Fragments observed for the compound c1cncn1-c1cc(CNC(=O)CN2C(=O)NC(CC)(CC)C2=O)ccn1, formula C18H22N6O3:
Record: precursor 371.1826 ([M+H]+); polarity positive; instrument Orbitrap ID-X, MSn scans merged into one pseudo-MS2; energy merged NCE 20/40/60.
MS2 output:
m/z 70.0650, 85; 82.0286, 87; 96.0443, 109; 98.0963, 129; 141.1021, 178; 146.0712, 86; 158.0712, 171; 159.0790, 292; 175.0978, 545; 258.0985, 104; 327.1199, 603; 371.1822, 1000.
